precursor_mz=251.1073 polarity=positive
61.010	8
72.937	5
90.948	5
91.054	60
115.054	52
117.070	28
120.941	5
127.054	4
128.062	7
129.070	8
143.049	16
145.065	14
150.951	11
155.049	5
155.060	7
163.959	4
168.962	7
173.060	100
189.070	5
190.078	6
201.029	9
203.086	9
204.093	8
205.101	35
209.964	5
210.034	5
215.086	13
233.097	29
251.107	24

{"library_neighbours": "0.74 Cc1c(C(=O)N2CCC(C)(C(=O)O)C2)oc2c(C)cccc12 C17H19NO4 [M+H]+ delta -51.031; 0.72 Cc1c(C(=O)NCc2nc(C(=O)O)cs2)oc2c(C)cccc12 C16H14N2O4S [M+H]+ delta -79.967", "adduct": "[M+H]+", "formula": "C17H14O2", "neutral_losses": "C6H6 (benzene) to 173.060", "class": "Organoheterocyclic compounds > Dihydrofurans > Furanones", "np_class": "Shikimates and Phenylpropanoids; Diazotetronic acids and derivatives", "smiles": "O=C1OCC(c2ccccc2)=C1Cc1ccccc1", "name": "Ralfuranone L", "reported_from": "Ralstonia solanacearum", "instrument": "Orbitrap ID-X", "collision_energy": "NCE 20/30/60 merged"}
